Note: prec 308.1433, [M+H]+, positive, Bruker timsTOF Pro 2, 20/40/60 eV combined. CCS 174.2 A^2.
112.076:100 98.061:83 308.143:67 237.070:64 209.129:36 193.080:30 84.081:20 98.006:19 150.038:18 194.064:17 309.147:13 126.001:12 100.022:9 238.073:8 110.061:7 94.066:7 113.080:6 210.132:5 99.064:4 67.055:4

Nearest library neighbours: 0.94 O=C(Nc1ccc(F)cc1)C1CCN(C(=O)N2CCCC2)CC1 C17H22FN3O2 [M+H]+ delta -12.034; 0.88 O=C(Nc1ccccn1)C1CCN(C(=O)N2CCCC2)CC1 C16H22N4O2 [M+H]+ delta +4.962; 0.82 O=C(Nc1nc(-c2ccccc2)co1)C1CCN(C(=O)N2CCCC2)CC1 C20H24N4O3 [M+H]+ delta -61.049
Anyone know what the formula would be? C15H21N3O2S
Major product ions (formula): 237.070 C11H13N2O2S+; 209.129 C11H17N2O2+; 193.080 C10H13N2S+; 150.038 C8H8NS+; 112.076 C6H10NO+; 98.061 C5H8NO+; 98.006 C4H4NS+; 84.081 C5H10N+
What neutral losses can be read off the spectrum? C4H9N (pyrrolidine) to 237.070
Compound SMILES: O=C(Nc1ccsc1)C1CCN(C(=O)N2CCCC2)CC1
Putative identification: 1-(pyrrolidine-1-carbonyl)-N-(thiophen-3-yl)piperidine-4-carboxamide
